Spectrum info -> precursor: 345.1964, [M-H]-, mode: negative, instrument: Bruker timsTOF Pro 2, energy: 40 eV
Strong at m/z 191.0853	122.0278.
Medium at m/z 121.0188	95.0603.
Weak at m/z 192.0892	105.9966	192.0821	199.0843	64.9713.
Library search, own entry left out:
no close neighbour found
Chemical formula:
C15H30N4O3S
What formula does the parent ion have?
C15H29N4O3S-
Putative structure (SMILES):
C(=O)(NC1CCC(N(C)C)C1)N1CCC(S(=O)(=O)NC(C)C)C1
